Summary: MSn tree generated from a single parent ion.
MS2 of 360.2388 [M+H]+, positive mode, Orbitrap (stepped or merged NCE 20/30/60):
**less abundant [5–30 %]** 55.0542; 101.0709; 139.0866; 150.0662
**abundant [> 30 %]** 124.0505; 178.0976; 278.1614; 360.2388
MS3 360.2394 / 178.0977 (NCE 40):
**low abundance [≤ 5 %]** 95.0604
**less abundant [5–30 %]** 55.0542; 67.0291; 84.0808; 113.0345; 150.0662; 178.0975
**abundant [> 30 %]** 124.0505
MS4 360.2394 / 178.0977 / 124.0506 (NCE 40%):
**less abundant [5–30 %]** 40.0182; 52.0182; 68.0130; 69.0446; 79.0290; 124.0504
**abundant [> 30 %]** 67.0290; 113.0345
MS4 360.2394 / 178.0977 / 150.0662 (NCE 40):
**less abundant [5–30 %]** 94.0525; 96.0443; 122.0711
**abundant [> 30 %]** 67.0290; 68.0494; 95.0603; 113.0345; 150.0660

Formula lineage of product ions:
C19H30N5O2+, minus C10H18N2O gives C9H12N3O+, minus C4H6 gives C5H6N3O+
C19H30N5O2+, minus C10H18N2O gives C9H12N3O+, minus C2H4 gives C7H8N3O+
Chemical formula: C19H29N5O2. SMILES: O=C1NCCCN1C1CCN(c2cncc(OC3CCCCC3)n2)CC1.
